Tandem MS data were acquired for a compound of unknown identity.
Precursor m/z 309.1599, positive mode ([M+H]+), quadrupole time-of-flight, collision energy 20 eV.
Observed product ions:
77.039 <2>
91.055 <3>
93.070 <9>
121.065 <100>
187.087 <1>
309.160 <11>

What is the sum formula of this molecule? C19H20N2O2
Substructure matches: alcohol, tertiary amine, nitrile, benzene ring, morpholine
Which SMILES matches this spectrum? N#Cc1cccc(C2CN(Cc3ccc(CO)cc3)CCO2)c1
Putative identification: 3-(4-{[4-(hydroxymethyl)phenyl]methyl}morpholin-2-yl)benzonitrile
